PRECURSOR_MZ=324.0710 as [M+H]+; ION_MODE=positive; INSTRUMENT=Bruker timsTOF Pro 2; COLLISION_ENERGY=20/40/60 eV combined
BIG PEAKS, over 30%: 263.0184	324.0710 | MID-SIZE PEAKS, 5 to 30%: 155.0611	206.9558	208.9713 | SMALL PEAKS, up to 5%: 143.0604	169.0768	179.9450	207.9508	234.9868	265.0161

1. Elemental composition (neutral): C14H18BrN3O
2. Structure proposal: N#Cc1ccc(N2CCC(NCCO)CC2)c(Br)c1
